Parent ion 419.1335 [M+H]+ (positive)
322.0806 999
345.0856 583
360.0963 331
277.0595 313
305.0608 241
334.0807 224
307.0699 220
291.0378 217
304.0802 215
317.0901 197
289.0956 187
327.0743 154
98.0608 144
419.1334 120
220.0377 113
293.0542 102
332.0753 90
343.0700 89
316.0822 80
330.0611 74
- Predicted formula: C20H17F3N4O3
- MS2 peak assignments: 360.0963 C18H13F3N3O2+; 345.0856 C18H12F3N2O2+; 334.0807 C16H11F3N3O2+; 322.0806 C15H11F3N3O2+; 277.0595 C14H8F3N2O+
- DBE: 13
- Molecular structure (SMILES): Cc1noc2nc(-c3cccc(C(F)(F)F)c3)cc(C(=O)N3CC(CC(N)=O)C3)c12
- Which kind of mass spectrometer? Bruker timsTOF Pro 2
- CE: 40 eV
- CCS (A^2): 196.5
